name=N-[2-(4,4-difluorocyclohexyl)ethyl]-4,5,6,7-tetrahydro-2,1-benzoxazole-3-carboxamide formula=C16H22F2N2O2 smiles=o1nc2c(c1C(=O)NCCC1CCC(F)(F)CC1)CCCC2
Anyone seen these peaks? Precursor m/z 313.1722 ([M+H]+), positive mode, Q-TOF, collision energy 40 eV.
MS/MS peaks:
77.039 = 12 = C6H5+
79.054 = 79 = C6H7+
80.014 = 25 = C4H2NO+
85.046 = 42 = C5H6F+
91.054 = 18 = C7H7+
94.065 = 19 = C6H8N+
105.071 = 12
107.086 = 38 = C8H11+
122.061 = 44 = C7H8NO+
124.113 = 9 = C8H14N+
150.055 = 100 = C8H8NO2+
167.082 = 28 = C8H11N2O2+
CCS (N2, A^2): 178.9
